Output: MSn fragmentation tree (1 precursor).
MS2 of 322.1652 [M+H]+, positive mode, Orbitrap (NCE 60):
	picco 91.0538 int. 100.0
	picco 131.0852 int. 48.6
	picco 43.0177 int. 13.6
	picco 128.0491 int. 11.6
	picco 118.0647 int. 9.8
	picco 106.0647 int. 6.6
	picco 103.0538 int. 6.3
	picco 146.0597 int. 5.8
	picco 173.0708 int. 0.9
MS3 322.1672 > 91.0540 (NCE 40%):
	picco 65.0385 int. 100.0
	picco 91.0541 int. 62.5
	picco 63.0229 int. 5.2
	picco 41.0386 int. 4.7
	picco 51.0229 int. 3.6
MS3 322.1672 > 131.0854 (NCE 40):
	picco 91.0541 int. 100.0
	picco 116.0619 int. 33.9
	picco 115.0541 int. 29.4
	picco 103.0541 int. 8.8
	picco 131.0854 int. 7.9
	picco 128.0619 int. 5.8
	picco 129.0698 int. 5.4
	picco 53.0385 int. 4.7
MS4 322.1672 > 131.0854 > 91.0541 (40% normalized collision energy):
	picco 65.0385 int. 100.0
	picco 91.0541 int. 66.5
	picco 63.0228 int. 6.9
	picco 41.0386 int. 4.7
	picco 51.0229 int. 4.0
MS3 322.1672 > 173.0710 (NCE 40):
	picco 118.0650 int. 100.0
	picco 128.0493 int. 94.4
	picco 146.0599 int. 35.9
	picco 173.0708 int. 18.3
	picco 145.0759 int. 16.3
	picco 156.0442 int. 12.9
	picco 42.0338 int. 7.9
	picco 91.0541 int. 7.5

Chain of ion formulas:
C18H20N5O+ -(C11H13N5O)-> C7H7+
formula	C18H19N5O
smiles	Cc1ccc(NC(=O)c2nnn(Cc3ccccc3)c2N)cc1C
